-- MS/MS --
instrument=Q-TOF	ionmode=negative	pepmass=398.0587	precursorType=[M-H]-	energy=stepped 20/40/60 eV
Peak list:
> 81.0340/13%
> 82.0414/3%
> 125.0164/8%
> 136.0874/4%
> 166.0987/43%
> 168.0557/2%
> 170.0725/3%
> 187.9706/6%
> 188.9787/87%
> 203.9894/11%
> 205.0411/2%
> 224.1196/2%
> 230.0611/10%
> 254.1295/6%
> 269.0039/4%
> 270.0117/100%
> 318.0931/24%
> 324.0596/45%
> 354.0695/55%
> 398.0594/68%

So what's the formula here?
C16H18ClN3O5S
SMILES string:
Cc1c(Cl)cc(S(=O)(=O)Nc2ccn(C3CCOCC3)n2)cc1C(=O)O
